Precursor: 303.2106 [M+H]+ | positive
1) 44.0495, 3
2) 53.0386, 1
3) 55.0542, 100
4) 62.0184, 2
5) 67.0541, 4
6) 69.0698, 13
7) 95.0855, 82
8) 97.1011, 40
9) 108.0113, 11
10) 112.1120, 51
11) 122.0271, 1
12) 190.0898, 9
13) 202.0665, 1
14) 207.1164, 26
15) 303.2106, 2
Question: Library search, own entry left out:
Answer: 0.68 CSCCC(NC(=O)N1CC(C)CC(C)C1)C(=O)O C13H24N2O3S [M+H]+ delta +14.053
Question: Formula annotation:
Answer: C15H30N2O2S
Question: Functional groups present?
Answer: secondary amine; sulfonamide
Question: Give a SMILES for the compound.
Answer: CC(NCC1CCCCC1NS(C)(=O)=O)C1CCCC1
Question: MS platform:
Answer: Orbitrap ID-X
Question: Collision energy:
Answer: NCE 45
